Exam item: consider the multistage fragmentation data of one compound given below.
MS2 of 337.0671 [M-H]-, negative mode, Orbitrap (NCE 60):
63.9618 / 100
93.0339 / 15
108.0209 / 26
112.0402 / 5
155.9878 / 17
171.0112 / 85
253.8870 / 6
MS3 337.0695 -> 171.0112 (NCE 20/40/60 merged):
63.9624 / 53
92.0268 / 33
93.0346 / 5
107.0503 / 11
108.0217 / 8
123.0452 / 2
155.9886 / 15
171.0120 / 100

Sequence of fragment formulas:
C15H17N2O3S2- -(C8H10N2S)-> C7H7O3S-
1. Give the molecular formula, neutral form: C15H18N2O3S2
2. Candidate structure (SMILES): O=S(=O)(NN=C(C)c1ccc(CC)s1)c1ccc(OC)cc1
